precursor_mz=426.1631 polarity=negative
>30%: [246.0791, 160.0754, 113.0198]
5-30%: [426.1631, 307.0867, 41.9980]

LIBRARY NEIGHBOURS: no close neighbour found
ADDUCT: [M-H]-
NEUTRAL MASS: 427.1707
CANDIDATE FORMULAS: C23H23F2N3O3 (-0.9 ppm), C17H33NO7S2 (+1.2 ppm), C18H26F5N3OS (-3.0 ppm), C15H30ClF4N3O2S (+4.8 ppm); 73 CHNOPSFCl formulas within 5 ppm
FORMULA: C23H23F2N3O3
GROUPS: amide, benzene ring, pyrrolidine, aryl fluoride
SMILES: CC(=O)Nc1ccc2c(c1)CN(C(=O)c1c(F)cccc1F)C(C(=O)N1CCCC1)C2
NAME: N-[2-(2,6-DIFLUOROBENZOYL)-3-(PYRROLIDINE-1-CARBONYL)-1,2,3,4-TETRAHYDROISOQUINOLIN-7-YL]ACETAMIDE
INSTRUMENT: Orbitrap ID-X
COLLISION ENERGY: NCE 45
